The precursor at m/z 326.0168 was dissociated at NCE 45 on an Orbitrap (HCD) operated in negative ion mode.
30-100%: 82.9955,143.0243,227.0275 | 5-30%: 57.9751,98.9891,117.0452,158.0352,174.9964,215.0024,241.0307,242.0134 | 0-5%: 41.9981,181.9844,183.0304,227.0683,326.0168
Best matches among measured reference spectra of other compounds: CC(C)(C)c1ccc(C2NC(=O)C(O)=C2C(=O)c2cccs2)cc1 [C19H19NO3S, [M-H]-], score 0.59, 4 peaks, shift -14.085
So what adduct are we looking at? [M-H]-
Formula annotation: C14H9N5OS2
Label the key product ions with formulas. 242.0134 C10H4N5OS-, 82.9955 C4H3S-, 41.9981 CNO-
Note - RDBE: 13
Structure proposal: O=C(Nc1ccc(-c2nn3cnnc3s2)cc1)c1cccs1
Best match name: N-[4-([1,2,4]triazolo[3,4-b][1,3,4]thiadiazol-6-yl)phenyl]thiophene-2-carboxamide
